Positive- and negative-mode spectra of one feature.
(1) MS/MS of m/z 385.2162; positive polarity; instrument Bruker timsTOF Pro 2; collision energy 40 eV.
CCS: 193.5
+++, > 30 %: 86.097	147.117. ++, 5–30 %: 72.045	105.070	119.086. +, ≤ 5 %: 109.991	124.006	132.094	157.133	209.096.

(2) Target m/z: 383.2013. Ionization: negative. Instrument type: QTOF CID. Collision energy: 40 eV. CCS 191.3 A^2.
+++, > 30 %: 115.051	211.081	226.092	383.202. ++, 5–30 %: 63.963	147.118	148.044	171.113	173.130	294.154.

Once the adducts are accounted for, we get 384.2089 from 385.2162 as [M+H]+, 384.2086 from 383.2013 as [M-H]-.
1. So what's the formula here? C19H32N2O4S
2. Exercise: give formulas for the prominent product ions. from the [M+H]+ precursor, 147.117 C11H15+; 132.094 C10H12+; 86.097 C5H12N+; 72.045 C3H6NO+
3. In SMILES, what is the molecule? O=S(=O)(NC(CC(C)C)C(=O)NCCO)c1c(C)c(C)c(C)c(C)c1C
